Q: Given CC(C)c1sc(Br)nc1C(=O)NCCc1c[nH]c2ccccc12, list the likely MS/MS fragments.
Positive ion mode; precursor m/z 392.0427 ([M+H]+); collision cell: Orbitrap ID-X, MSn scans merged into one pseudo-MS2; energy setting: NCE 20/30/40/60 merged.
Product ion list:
peak(77.038, 4) <C6H5+>
peak(89.038, 5)
peak(91.054, 13)
peak(115.054, 21) <C9H7+>
peak(117.057, 11) <C8H7N+>
peak(117.070, 16)
peak(143.073, 15) <C10H9N+>
peak(144.081, 100) <C10H10N+>
